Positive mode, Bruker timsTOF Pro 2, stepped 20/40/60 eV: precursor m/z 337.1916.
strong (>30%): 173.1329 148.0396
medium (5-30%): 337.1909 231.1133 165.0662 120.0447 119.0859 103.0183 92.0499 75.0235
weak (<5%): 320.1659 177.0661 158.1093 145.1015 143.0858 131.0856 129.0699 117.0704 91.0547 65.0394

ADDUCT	[M+H]+
FORMULA	C21H24N2O2
SMILES	Cc1cccc(C2CCCCN2C(=O)c2cccc(C(N)=O)c2)c1C
